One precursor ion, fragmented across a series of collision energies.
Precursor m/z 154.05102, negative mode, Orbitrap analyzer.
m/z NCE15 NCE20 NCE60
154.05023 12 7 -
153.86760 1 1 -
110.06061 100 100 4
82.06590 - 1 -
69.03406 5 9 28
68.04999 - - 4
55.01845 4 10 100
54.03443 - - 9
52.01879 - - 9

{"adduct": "[M-H]-", "fragments": "110.06061 C6H8NO-", "formula": "C7H9NO3", "smiles": "c1(C)nc(CC)oc1C(=O)O"}
